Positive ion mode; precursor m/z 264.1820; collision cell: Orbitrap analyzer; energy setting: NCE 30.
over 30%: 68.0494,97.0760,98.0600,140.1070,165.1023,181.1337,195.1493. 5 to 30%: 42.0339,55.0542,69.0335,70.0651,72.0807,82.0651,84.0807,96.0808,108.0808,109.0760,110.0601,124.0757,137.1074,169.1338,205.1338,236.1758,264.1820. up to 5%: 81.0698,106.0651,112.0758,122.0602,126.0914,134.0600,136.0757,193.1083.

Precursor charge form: [M+H]+
What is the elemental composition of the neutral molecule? C13H21N5O
Groups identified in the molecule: amide, tertiary amine, pyrrolidine
Can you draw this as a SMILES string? Cn1cc(CN2CCC(C(=O)N3CCCC3)C2)nn1
